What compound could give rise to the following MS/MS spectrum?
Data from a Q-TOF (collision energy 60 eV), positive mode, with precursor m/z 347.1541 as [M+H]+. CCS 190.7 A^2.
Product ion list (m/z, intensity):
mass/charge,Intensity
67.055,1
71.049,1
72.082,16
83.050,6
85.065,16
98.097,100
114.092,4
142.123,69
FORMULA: C17H22N4O2S
NAME: 5-({ethyl[(oxolan-2-yl)methyl]amino}methyl)-N-phenyl-1,3,4-thiadiazole-2-carboxamide
SMILES: CCN(Cc1nnc(C(=O)Nc2ccccc2)s1)CC1CCCO1
